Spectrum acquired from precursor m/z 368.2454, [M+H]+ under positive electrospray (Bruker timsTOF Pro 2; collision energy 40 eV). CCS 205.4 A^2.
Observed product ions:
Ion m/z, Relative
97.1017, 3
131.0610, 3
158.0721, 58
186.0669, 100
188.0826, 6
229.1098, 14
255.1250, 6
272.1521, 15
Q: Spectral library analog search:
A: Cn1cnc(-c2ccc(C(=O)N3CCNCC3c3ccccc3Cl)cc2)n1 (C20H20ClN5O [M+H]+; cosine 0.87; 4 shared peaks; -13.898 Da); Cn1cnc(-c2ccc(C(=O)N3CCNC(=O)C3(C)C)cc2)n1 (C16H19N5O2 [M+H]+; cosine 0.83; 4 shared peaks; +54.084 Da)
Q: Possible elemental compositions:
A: C21H29N5O (+2.5 ppm), C13H33N7O3S (+4.3 ppm), C18H39ClNO2P (-7.0 ppm); 23 CHNOPSFCl formulas within 10 ppm
Q: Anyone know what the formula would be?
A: C21H29N5O
Q: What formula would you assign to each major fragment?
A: 272.1521 C14H18N5O+, 255.1250 C14H15N4O+, 229.1098 C12H13N4O+, 188.0826 C10H10N3O+, 186.0669 C10H8N3O+, 158.0721 C9H8N3+
Q: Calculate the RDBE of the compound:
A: 10
Q: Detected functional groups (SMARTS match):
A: amide, tertiary amine, pyridine, piperazine, pyrazole
Q: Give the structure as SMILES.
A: CC1CCC(N2CCN(C(=O)c3cncc(-c4cnn(C)c4)c3)CC2)CC1
